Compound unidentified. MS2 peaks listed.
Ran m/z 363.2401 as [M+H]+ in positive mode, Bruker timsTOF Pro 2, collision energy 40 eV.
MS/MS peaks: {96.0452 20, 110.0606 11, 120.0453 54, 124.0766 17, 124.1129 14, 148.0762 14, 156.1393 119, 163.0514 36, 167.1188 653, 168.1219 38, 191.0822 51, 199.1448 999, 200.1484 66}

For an [M+H]+ ion, the uncharged species has mass 363.2401 - 1.0073 = 362.2328 Da.
10 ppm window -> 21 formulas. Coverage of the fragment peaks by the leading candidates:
C16H31FN4O4 -0.3 ppm, 94%
C12H30N10OS +1.0 ppm, 95%
C19H30N4O3 +2.9 ppm, 95%
C14H31ClN8O +5.2 ppm, 95%
C12H27FN10O2 +7.1 ppm, 95%
Rather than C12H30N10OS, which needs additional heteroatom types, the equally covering C19H30N4O3 is selected (+2.9 ppm, RDBE 7).
Identify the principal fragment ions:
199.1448 C10H19N2O2+, loss of C9H12N2O
191.0822 C10H11N2O2+, loss of C9H20N2O
167.1188 C9H15N2O+, loss of C10H16N2O2
163.0514 C8H7N2O2+, loss of C11H24N2O
156.1393 C9H18NO+, loss of C10H13N3O2
120.0453 C7H6NO+, loss of C12H25N3O2
All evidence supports C19H30N4O3 with the connectivity COCCN1CCC(CNC(=O)N2CCC(Oc3cccnc3)C2)CC1.
